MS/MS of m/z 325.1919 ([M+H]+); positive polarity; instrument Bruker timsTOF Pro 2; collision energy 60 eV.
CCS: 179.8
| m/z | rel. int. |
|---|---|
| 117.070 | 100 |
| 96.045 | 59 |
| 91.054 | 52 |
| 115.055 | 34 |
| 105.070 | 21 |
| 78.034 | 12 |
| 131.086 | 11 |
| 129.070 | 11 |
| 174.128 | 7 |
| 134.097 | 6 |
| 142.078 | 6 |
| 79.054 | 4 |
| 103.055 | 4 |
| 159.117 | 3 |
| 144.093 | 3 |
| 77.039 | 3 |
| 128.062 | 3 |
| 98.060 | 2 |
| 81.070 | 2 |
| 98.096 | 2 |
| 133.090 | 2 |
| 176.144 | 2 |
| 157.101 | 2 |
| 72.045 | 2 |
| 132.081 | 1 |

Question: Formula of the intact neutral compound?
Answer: C20H24N2O2
Question: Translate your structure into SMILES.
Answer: CC1CC(c2ccccc2)C(C)N1C(=O)CCn1ccccc1=O
